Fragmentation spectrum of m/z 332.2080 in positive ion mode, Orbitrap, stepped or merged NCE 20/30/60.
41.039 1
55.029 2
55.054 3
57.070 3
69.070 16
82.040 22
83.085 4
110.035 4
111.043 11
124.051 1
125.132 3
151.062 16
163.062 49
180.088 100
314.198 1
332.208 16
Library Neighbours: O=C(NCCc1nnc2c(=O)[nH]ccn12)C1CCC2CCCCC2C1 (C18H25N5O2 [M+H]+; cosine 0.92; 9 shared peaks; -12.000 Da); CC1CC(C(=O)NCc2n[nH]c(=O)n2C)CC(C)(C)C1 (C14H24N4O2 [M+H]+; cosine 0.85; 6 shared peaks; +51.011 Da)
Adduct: [M+H]+
Formula: C17H25N5O2
Fragments: 180.088 C7H10N5O+, 163.062 C7H7N4O+, 151.062 C6H7N4O+
Groups: amide
Smiles: CC(C)C1CCC(C(=O)NCCc2nnc3c(=O)[nH]ccn23)CC1
